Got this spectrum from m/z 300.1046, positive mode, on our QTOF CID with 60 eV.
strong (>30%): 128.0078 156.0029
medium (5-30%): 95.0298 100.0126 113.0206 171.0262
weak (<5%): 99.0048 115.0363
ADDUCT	[M+H]+
CANDIDATE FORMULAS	C7H15F2N7O2S (-0.9 ppm), C14H15F2NO4 (+1.4 ppm), C11H22ClNO4S (+5.1 ppm), C14H18FNO3S (-6.1 ppm), C12H12F3N5O (-6.9 ppm); 39 CHNOPSFCl formulas within 10 ppm
FORMULA	C14H15F2NO4
FRAGMENTS	171.0262 C8H5F2O2+; 156.0029 C7H2F2O2+; 128.0078 C6H2F2O+; 113.0206 C6H3F2+; 100.0126 C5H2F2+
GROUPS	carboxylic acid, amide, methoxy, benzene ring, pyrrolidine, aryl fluoride
SMILES	O=C(c1c(F)ccc(F)c1OC)N1CCCC1CC(=O)O
